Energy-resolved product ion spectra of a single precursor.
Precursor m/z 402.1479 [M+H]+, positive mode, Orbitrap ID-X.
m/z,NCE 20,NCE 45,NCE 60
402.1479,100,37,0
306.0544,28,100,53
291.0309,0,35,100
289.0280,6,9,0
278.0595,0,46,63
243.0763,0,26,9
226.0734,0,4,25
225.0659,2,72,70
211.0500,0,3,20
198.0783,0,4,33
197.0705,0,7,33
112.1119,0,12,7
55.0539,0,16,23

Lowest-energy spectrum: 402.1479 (C20H24N3O4S+) on top. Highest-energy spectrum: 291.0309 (C12H9N3O4S+) on top.
So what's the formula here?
C20H23N3O4S
Translate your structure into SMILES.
C1CCCCC(NS(=O)(=O)c2ccc3c(c2)C(=O)N(C)c2ncccc2O3)C1
